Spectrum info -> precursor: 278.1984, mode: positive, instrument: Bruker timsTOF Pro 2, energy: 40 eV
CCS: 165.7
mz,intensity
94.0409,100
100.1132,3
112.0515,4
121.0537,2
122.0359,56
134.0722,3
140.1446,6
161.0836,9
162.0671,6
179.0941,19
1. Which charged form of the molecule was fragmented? [M+H]+
2. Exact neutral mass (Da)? 277.1903
3. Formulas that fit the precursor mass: C12H28N3O2P (-2.9 ppm), C14H23N5O (+3.1 ppm), C11H27N5OS (-9.0 ppm); 7 CHNOPSFCl formulas within 10 ppm
4. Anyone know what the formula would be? C14H23N5O
5. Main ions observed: 179.0941 C8H11N4O+; 161.0836 C8H9N4+; 140.1446 C9H18N+; 122.0359 C5H4N3O+; 94.0409 C4H4N3+
6. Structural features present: amide; tertiary amine; piperidine
7. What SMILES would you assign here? CC1CCCN(C(C)CNC(=O)c2nccnc2N)C1
8. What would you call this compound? 3-amino-N-[2-(3-methylpiperidin-1-yl)propyl]pyrazine-2-carboxamide
